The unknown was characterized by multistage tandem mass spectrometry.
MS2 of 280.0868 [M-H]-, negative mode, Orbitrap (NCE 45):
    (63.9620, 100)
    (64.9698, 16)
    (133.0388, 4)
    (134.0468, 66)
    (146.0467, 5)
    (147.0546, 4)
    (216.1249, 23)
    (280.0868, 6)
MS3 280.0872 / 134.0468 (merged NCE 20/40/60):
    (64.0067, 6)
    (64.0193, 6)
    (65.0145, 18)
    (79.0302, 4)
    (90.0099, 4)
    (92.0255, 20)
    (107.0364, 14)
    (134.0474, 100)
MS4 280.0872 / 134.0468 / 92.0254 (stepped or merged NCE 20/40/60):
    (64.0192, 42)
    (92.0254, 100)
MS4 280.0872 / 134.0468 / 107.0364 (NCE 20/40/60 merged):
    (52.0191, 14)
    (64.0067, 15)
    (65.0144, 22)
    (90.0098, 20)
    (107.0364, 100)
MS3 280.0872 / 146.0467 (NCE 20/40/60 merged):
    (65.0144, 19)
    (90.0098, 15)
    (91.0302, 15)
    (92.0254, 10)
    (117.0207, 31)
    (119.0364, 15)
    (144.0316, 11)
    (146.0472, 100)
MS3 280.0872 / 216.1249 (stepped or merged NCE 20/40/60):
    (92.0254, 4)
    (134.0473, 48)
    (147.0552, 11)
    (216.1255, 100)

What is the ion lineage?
C11H14N5O2S-, minus C6H10O2S gives C5H4N5-, minus CH2N2 gives C4H2N3-
C11H14N5O2S-, minus C6H10O2S gives C5H4N5-, minus CHN gives C4H3N4-
C11H14N5O2S-, minus C5H10O2S gives C6H4N5-
C11H14N5O2S-, minus O2S gives C11H14N5-
{"formula": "C11H15N5O2S", "smiles": "O=S1(=O)CCC(CNc2ncnc3[nH]ncc23)CC1"}
